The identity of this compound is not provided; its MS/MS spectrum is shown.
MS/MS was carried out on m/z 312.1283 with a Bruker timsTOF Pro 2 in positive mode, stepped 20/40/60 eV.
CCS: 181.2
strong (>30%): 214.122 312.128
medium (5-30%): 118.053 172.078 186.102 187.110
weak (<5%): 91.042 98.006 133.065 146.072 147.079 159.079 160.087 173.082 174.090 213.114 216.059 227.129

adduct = [M+H]+
neutral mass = 311.1205
precursor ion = C16H18N5S+
fragments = 214.122 C12H14N4+, 187.110 C11H13N3+, 186.102 C11H12N3+
formula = C16H17N5S
rdbe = 11
groups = aniline nitrogen; benzene ring
smiles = c1nscc1CNc1ccc(-c2nnc3n2CCCC3)cc1
